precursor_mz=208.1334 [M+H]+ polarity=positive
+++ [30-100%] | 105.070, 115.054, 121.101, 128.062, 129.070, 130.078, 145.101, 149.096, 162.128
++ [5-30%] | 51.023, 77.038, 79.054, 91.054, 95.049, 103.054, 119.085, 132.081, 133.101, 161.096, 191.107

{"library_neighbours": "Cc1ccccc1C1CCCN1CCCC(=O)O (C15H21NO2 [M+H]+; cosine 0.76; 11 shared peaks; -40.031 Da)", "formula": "C12H17NO2", "precursor_ion": "C12H18NO2+", "rdbe": "5", "np_class": "Amino acids and Peptides / Small peptides", "groups": "carboxylic acid; primary amine; benzene ring", "smiles": "Cc1cc(C)c(CC(N)C(=O)O)c(C)c1", "name": "2-Amino-3-(2,4,6-trimethylphenyl)propanoic acid", "reported_from": "Mus musculus", "instrument": "Orbitrap ID-X, MSn scans merged into one pseudo-MS2", "collision_energy": "merged NCE 15/20/40/60"}
